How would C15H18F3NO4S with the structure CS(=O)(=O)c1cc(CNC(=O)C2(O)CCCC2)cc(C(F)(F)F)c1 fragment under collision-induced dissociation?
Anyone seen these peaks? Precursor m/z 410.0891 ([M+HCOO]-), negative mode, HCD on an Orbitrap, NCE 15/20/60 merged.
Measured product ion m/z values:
44.9977=3
63.9620=3 O2S-
78.9854=10 CH3O2S-
83.0498=6 C5H7O-
160.0137=8
188.0686=47 C9H9F3N-
223.0040=30
232.0245=2 C9H8F2NO2S-
252.0307=2 C9H9F3NO2S-
364.0833=100 C15H17F3NO4S-
